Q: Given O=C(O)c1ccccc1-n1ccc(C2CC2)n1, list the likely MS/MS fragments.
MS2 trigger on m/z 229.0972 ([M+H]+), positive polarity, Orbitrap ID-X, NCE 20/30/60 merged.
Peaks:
  peak_mz  Relative assignment
   65.038       4.9
   89.038      10.8     C7H5+
   92.049       5.2    C6H6N+
   95.049       2.2    C6H7O+
  115.054       2.2
  116.049       8.7
  129.069       2.9
  134.060       2.1
  144.044       2.3
  156.080       2.1
  166.065       2.9   C12H8N+
  168.068       2.3  C11H8N2+
  171.055       2.6 C10H7N2O+
  184.076       2.8
  211.087     100.0 C13H11N2O+
  229.097      10.4 C13H13N2O2+
